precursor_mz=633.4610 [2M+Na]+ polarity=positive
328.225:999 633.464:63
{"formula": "C19H31NO2", "fragments": "328.225 C19H31NNaO2+", "instrument": "Bruker timsTOF Pro 2", "collision_energy": "20/40/60 eV combined", "ccs": "257.4"}
